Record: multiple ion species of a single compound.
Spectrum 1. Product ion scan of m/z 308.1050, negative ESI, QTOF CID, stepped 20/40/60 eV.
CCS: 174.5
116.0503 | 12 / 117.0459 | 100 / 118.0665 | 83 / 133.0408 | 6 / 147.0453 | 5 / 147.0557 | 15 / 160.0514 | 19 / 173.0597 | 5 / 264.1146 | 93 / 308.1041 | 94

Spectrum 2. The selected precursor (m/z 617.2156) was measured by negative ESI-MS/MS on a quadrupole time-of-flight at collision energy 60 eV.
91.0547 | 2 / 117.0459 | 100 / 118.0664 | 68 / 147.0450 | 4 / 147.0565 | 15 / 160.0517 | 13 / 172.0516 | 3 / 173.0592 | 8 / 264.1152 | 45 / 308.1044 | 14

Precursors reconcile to 309.1123 from 308.1050 as [M-H]-, 309.1114 from 617.2156 as [2M-H]-.
Formula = C17H15N3O3
Fragments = from the [M-H]- precursor, 264.1146 C16H14N3O-, 160.0514 C8H6N3O-, 147.0557 C8H7N2O-, 118.0665 C8H8N-, 117.0459 C7H5N2-
Smiles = O=C(NC(Cc1ccccc1)C(=O)O)c1ccc2nccn2c1
Name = (2R)-2-({imidazo[1,2-a]pyridin-6-yl}formamido)-3-phenylpropanoic acid
